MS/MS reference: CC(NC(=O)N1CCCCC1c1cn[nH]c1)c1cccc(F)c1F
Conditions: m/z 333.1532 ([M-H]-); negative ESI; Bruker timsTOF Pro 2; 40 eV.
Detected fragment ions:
**LARGE** 176.0831; 150.1040; 113.0211
**MEDIUM** 175.0989; 162.0359; 133.0771; 119.0612; 106.0534; 93.0147
**SMALL** 167.0196; 148.0886; 137.0417; 67.0300
Collision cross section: 176.9
